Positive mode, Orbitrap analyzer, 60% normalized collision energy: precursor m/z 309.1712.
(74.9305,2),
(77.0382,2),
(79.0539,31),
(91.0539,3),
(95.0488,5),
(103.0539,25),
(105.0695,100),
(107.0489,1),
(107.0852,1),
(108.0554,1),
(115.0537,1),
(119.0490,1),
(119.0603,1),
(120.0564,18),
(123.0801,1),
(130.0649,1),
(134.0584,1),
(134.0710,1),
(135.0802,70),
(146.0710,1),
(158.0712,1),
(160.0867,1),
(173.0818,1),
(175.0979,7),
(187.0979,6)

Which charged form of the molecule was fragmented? [M+H]+. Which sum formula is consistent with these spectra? C18H20N4O. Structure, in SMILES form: COc1cccc(CCNc2nccn3nc(C4CC4)cc23)c1.
